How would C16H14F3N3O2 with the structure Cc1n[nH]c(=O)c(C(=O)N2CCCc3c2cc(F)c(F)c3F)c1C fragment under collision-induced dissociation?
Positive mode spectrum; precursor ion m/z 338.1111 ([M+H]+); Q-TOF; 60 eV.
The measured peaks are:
#,Peak m/z,int
1,65.0391,16
2,67.0549,3
3,77.0395,100
4,80.0504,39
5,81.0460,4
6,82.0297,9
7,83.0253,8
8,94.0415,12
9,95.0498,96
10,123.0553,50
11,151.0509,87
12,172.0390,3
13,186.0532,9
